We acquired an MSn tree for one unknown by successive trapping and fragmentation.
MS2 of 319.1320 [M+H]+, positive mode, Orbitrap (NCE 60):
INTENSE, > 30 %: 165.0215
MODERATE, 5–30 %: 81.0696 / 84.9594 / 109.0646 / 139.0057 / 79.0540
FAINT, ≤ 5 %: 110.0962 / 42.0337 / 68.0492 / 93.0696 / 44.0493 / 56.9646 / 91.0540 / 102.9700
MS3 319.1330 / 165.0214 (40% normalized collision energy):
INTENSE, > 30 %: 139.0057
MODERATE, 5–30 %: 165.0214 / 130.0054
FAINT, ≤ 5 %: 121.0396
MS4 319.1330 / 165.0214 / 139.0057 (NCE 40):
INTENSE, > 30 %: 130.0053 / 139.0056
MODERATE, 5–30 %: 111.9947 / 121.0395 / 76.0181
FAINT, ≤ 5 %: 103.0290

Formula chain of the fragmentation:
C16H20ClN4O+, minus C8H14N2O gives C8H6ClN2+, minus C2H2 gives C6H4ClN2+
Determine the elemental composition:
C16H19ClN4O
Structure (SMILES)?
O=C(NCc1cn2cc(Cl)ccc2n1)C1CC12CCNCC2
